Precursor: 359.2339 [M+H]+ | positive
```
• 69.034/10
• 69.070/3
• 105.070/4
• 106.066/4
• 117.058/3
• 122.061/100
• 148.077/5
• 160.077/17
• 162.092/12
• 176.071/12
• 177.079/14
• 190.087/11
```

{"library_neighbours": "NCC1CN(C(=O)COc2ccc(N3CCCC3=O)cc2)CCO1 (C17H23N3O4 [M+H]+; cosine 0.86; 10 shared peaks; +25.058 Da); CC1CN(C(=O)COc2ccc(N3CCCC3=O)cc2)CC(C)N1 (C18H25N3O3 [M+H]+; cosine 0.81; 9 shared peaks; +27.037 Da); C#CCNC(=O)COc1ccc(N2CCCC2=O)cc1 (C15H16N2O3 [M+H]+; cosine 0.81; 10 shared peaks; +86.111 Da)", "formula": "C21H30N2O3", "fragments": "190.087 C11H12NO2+, 177.079 C10H11NO2+, 176.071 C10H10NO2+, 162.092 C10H12NO+, 160.077 C10H10NO+, 148.077 C9H10NO+, 122.061 C7H8NO+, 69.034 C4H5O+", "smiles": "CN(C(=O)COc1ccc(N2CCCC2=O)cc1)C1CCCCCCC1", "instrument": "Bruker timsTOF Pro 2", "collision_energy": "60 eV", "ccs": "200.0"}
